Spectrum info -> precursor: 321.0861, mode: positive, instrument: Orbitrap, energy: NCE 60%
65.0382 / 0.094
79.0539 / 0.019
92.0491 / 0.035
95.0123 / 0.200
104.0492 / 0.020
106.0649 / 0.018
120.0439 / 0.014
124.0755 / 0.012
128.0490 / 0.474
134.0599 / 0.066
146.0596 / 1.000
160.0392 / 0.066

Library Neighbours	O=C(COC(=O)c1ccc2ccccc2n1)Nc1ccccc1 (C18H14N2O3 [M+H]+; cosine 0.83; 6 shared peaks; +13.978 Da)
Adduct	[M+H]+
Formula	C18H12N2O4
Fragments	146.0596 C9H8NO+; 128.0490 C9H6N+; 92.0491 C6H6N+
Groups	ester; benzene ring; pyridine; furan
Smiles	O=C(OCc1cc(-c2ccco2)on1)c1ccc2ccccc2n1
